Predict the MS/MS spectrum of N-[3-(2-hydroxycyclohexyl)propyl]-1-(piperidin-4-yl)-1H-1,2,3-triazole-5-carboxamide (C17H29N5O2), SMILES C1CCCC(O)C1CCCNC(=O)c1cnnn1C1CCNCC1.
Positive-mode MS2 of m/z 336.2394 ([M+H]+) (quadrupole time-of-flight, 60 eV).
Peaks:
Major, >30%: 81.070 / 84.081
Moderate, 5-30%: 77.039 / 79.054 / 82.065 / 94.066 / 95.087 / 96.019
Minor, <5%: 67.054 / 80.049 / 86.061 / 91.055 / 93.070 / 95.061 / 96.082 / 97.076 / 122.096 / 123.091 / 138.128 / 151.087
Collision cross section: 183.1
